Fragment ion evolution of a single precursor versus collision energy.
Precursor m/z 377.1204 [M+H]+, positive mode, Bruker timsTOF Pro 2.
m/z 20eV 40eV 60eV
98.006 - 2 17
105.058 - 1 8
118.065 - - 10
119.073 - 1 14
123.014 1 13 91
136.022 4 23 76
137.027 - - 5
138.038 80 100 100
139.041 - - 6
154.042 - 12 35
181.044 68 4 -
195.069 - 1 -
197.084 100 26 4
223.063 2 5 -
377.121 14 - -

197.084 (C10H14ClN2+) dominates at low energy and 138.038 (C7H8NS+) at high energy.
formula: C18H21ClN4OS
smiles: O=C(NC(c1nccs1)C1CC1)N1CCN(c2ccccc2Cl)CC1
name: 4-(2-chlorophenyl)-N-[cyclopropyl(1,3-thiazol-2-yl)methyl]piperazine-1-carboxamide
